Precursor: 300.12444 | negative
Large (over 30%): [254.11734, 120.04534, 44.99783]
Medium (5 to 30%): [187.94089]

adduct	[M+HCOO]-
candidate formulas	C16H17NO2 (+1.2 ppm), C9H17N7S (-1.5 ppm), C11H18ClN5 (+4.6 ppm); 10 CHNOPSFCl formulas within 5 ppm
formula	C16H17NO2
precursor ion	C17H18NO4-
groups	amide; alcohol; benzene ring
smiles	OCC(Cc1ccccc1)NC(=O)c1ccccc1
name	N-benzoylphenylalaninol
instrument	Orbitrap ID-X
collision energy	20% (normalized)
